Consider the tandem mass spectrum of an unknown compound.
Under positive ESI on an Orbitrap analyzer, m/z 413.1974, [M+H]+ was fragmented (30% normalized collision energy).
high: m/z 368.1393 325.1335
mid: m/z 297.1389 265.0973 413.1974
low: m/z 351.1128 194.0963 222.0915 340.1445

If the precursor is [M+H]+, then M = 413.1974 - 1.0073 = 412.1901 Da.
Of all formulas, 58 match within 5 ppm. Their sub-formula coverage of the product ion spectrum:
C16H26FN8O2P +0.2 ppm, 100%
C18H29F4N2O2P -0.4 ppm, 97%
C25H24N4O2 +0.5 ppm, 98%
C14H29FN6O5S -0.7 ppm, 97%
C15H22F2N10O2 +1.4 ppm, 96%
Tie-break: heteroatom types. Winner C25H24N4O2 (+0.5 ppm, RDBE 16); runner-up C16H26FN8O2P needs more element kinds.
The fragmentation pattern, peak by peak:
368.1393 C23H18N3O2+, loss of dimethylamine or ethylamine (C2H7N)
351.1128 C23H15N2O2+, loss of C2H10N2
325.1335 C22H17N2O+, loss of C3H8N2O
297.1389 C21H17N2+, loss of C4H8N2O2
265.0973 C16H13N2O2+, loss of C9H12N2
194.0963 C14H12N+, loss of C11H13N3O2
Bond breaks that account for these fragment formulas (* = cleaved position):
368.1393 *Cc1cccc(N=C(c2ccccc2)c2c(O)[nH]c3cc(C(N)=O)ccc23)c1
351.1128 *Cc1cccc(N=C(c2ccccc2)c2c(O)[nH]c3cc(C(*)=O)ccc23)c1
325.1335 *Cc1cccc(N=C(c2ccccc2)c2c(O)[nH]c3cc(*)ccc23)c1
265.0973 *N=C(c1ccccc1)c1c(O)[nH]c2cc(C(*)=O)ccc12
Candidate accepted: c1cc(CN(C)C)cc(N=C(c2ccccc2)c2c(O)[nH]c3cc(C(N)=O)ccc23)c1, C25H24N4O2.
A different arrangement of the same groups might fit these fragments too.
